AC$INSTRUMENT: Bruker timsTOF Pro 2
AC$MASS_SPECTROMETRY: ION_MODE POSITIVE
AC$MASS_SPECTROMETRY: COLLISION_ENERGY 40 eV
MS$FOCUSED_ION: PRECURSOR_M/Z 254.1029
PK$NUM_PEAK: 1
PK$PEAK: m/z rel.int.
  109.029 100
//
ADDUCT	[M+H]+
NEUTRAL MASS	253.0950
CANDIDATE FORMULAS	C12H15NO5 (+2.4 ppm), C13H11N5O (-2.9 ppm), C10H20FNOS2 (-5.6 ppm), C13H16FNOS (+7.7 ppm); 11 CHNOPSFCl formulas within 10 ppm
FORMULA	C12H15NO5
PRECURSOR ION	C12H16NO5+
RDBE	6
SMILES	Cc1ccc(C(=O)N2CCOC(CC(=O)O)C2)o1
